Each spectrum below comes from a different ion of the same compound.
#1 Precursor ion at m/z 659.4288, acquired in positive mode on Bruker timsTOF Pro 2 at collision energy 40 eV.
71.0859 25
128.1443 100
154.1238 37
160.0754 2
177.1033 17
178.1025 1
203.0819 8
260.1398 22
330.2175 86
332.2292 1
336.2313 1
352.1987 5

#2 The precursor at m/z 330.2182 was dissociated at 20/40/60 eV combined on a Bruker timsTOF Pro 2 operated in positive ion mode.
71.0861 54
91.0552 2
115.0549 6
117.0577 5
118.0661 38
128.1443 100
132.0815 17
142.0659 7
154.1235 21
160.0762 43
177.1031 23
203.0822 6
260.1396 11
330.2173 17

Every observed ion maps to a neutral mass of 329.2108 from 659.4288 as [2M+H]+; 329.2109 from 330.2182 as [M+H]+.
- From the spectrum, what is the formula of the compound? C19H27N3O2
- Assign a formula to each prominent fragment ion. from the [M+H]+ precursor, 177.1031 C10H13N2O+, 160.0762 C10H10NO+, 128.1443 C8H18N+, 118.0661 C8H8N+, 71.0861 C5H11+
- In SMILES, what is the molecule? CC(C)C(C)N(C(=O)NCC1CC(=O)Nc2ccccc21)C1CC1
- What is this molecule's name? 3-cyclopropyl-3-(3-methylbutan-2-yl)-1-[(2-oxo-1,2,3,4-tetrahydroquinolin-4-yl)methyl]urea
